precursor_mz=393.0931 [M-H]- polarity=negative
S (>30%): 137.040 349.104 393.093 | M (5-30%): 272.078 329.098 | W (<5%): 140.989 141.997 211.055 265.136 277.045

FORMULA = C18H19FN2O5S
PRECURSOR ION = C18H18FN2O5S-
GROUPS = carboxylic acid; sulfonamide; benzene ring; pyridine; morpholine; aryl fluoride
SMILES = CC1(C)COC(c2cccc(F)c2)CN1S(=O)(=O)c1cncc(C(=O)O)c1
INSTRUMENT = Bruker timsTOF Pro 2
COLLISION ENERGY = 20 eV
CCS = 188.5
